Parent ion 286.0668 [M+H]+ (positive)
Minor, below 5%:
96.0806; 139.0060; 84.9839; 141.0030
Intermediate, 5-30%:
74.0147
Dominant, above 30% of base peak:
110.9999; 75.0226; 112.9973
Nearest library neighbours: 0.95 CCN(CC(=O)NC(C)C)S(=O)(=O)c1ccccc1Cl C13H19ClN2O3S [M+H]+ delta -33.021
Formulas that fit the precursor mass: C8H13F2N3O4S (+0.1 ppm), C13H16ClNO2S (+1.7 ppm), C16H9F2NO2 (-2.1 ppm), C10H17ClFNO3S (-2.3 ppm), C13H13ClFNO3 (+9.6 ppm); 41 CHNOPSFCl formulas within 10 ppm
Predicted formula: C13H16ClNO2S
Peak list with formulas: 110.9999 C6H4Cl+; 75.0226 C6H3+; 74.0147 C6H2+
Structure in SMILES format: CC1=C(C)CN(S(=O)(=O)c2ccc(Cl)cc2)CC1
Which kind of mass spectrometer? Bruker timsTOF Pro 2
Which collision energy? 60 eV
Collision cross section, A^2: 160.9
